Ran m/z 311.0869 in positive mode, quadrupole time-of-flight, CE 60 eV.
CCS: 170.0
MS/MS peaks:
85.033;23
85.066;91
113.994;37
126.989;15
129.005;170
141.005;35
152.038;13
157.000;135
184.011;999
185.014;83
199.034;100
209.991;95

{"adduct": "[M+H]+", "formula": "C14H15FN2O3S", "smiles": "COc1cc(F)cc2sc(NC(=O)C3CCCCO3)nc12", "name": "N-(6-fluoro-4-methoxy-1,3-benzothiazol-2-yl)oxane-2-carboxamide"}
